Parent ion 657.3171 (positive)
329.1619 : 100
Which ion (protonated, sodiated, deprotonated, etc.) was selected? [2M+H]+
Give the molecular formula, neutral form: C17H20N4O3
Assign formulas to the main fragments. 329.1619 C17H21N4O3+
MS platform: Bruker timsTOF Pro 2
CE: 20 eV
CCS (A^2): 251.1
